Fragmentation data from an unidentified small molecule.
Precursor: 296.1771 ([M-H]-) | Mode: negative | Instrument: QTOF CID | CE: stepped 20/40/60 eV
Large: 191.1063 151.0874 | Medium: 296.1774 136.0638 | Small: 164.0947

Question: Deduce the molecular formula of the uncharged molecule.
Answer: C18H23N3O
Question: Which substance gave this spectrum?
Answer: 3-{3-tert-butyl-5-hydroxy-1-[(3-methylphenyl)methyl]-1H-pyrazol-4-yl}propanenitrile
Question: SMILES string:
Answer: Cc1cccc(Cn2nc(C(C)(C)C)c(CCC#N)c2O)c1
